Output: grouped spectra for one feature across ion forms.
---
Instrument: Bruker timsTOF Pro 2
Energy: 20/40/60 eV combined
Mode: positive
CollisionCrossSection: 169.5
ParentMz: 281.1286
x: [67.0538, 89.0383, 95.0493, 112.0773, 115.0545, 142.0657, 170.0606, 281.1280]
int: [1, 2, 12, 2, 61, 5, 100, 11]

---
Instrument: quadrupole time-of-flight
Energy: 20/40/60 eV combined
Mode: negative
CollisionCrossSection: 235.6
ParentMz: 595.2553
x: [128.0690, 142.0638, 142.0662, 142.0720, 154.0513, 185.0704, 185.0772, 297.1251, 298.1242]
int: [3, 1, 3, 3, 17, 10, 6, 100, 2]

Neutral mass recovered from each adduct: 298.1319 from 281.1286 as [M+H-H2O]+; 298.1313 from 595.2553 as [2M-H]-.
1. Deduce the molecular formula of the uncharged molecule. C17H18N2O3
2. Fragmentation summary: from the [2M-H]- precursor, 297.1251 C17H17N2O3-, 185.0704 C11H9N2O-, 154.0513 C7H8NO3-
3. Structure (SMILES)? O=C(NC1CCCC1C(=O)O)c1ccc(-c2ccccc2)[nH]1
